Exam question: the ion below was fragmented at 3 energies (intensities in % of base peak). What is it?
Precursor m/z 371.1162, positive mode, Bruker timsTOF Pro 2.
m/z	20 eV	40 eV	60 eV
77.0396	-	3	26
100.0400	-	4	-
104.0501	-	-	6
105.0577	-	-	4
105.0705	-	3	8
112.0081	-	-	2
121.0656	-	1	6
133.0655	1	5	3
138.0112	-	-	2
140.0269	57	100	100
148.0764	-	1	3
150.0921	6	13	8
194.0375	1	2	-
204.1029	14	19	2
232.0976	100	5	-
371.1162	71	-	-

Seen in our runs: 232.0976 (C13H14NO3+) tops the low-energy scan, 140.0269 (C7H7ClN+) tops the high-energy scan.
ADDUCT: [M+H]+
FORMULA: C20H19ClN2O3
SMILES: O=C(C1CC(=O)N(c2ccccc2Cl)C1)N1CCc2c(O)cccc2C1
